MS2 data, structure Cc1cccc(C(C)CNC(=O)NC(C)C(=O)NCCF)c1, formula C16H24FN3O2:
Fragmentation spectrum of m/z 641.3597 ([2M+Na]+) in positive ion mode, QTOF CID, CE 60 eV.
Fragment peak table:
strong (>30%): 332.1747
medium (5-30%): 172.1103
weak (<5%): 157.0749 137.0702
Collision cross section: 252.4
